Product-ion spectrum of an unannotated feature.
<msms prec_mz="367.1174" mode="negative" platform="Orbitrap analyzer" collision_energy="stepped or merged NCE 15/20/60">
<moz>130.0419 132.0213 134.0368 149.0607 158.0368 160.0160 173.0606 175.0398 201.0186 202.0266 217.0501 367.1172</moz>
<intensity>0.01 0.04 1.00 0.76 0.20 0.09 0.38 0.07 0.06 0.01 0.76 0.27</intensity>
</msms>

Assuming [M-H]-, subtracting the adduct gives 367.1174 + 1.0073 = 368.1247 Da for the neutral.
At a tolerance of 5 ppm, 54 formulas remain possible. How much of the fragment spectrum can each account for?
C14H17FN6O5 +0.6 ppm, 100%
C15H21N4O5P -0.8 ppm, 100%
C16H21ClN4O4 -1.2 ppm, 100%
C19H19F3O4 +3.1 ppm, 100%
C21H20O6 -3.6 ppm, 100%
Result: C21H20O6 (-3.6 ppm, RDBE 12). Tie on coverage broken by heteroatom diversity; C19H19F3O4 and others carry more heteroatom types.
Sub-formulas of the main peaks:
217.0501 C12H9O4-, loss of C9H10O2
175.0398 C10H7O3-, loss of C11H12O3
173.0606 C11H9O2-, loss of C10H10O4
160.0160 C9H4O3-, loss of C12H15O3
158.0368 C10H6O2-, loss of C11H13O4
149.0607 C9H9O2-, loss of C12H10O4
134.0368 C8H6O2-, loss of C13H13O4
On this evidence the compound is curcumin (C21H20O6), SMILES COc1cc(C=CC(=O)CC(=O)C=Cc2ccc(O)c(OC)c2)ccc1O.
Classify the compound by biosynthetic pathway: Shikimates and Phenylpropanoids > Diarylheptanoids
